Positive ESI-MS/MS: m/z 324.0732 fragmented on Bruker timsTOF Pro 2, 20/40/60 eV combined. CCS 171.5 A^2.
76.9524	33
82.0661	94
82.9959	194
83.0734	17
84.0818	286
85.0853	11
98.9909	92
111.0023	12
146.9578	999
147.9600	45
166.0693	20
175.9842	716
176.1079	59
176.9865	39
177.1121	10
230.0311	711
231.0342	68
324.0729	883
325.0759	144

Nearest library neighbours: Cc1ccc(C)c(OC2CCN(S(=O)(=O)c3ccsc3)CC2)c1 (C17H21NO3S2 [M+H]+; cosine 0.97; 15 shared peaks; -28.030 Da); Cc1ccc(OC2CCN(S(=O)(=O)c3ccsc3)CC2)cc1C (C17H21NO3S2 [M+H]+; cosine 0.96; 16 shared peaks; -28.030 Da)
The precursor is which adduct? [M+H]+
Neutral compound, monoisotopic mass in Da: 323.0650
Candidate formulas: C12H18FNO4S2 (-0.6 ppm), C7H19ClFN5O2S2 (+2.0 ppm), C15H17NO3S2 (+2.9 ppm), C8H18FNO9S (-8.4 ppm), C13H19Cl2NO4 (-9.9 ppm); 73 CHNOPSFCl formulas within 10 ppm
Q: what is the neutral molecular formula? C15H17NO3S2
Precursor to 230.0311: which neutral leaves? C6H6O
RDBE: 8
Structure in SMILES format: s1ccc(S(=O)(=O)N2CCC(Oc3ccccc3)CC2)c1
